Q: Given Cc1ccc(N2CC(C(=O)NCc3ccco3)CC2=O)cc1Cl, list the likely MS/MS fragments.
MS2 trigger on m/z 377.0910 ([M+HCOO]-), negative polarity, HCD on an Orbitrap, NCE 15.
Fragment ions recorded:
**Big peaks (> 30 %)** 178.0500
**Mid-size peaks (5–30 %)** 44.9977; 331.0846
